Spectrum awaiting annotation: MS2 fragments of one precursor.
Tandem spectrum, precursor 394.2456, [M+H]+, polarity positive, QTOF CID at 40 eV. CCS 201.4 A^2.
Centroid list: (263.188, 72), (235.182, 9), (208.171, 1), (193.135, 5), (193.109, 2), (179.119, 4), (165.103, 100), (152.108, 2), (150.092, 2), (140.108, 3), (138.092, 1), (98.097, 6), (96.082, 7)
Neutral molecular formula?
C19H31N5O4
Functional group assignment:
amide, carbamate, piperidine, morpholine
Which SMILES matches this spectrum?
CC(C)CCn1cc(C(=O)N2CCCCC2COC(=O)N2CCOCC2)nn1
